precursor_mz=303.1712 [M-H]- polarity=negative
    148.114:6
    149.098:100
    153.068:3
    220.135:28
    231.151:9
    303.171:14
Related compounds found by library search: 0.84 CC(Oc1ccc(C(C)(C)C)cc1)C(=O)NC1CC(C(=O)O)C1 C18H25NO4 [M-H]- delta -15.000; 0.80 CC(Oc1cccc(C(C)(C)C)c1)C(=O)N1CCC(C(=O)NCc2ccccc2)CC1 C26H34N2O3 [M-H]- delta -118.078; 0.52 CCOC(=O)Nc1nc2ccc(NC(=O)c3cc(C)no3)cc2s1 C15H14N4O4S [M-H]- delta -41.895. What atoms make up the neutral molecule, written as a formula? C17H24N2O3. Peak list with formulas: 231.151 C14H19N2O-, 220.135 C13H18NO2-, 149.098 C10H13O-, 148.114 C10H14N-. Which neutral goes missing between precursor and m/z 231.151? C3H4O2. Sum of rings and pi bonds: 7. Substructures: amide, lactam, benzene ring. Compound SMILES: Cc1ccc(C(C)C)c(OC(C)C(=O)NC2CNC(=O)C2)c1. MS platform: Bruker timsTOF Pro 2. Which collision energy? stepped 20/40/60 eV. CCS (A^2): 178.2.
